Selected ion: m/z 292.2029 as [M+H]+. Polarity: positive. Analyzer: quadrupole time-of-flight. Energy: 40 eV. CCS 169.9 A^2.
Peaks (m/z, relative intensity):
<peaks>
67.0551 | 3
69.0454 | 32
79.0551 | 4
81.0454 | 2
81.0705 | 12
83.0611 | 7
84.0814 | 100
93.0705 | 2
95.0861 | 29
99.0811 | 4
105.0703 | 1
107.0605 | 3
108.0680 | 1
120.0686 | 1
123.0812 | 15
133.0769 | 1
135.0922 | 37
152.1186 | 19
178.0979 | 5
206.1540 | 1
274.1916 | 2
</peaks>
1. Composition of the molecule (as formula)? C16H25N3O2
2. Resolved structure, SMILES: O=C(CC1(O)CCCCC1)N1CCCCC1c1ncc[nH]1
